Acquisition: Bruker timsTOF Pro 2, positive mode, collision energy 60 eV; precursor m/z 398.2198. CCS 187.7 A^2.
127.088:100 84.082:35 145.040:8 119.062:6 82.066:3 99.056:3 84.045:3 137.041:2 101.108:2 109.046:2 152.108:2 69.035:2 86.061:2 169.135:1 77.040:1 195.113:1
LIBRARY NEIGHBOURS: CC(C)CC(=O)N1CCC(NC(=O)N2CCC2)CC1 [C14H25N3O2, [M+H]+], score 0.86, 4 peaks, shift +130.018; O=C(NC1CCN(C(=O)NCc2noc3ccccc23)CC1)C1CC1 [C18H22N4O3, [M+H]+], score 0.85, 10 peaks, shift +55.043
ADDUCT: [M+H]+
FORMULA: C21H27N5O3
SMILES: CC(CNC(=O)N1CCC(NC(=O)C2CC2)CC1)c1nc(-c2ccccc2)no1
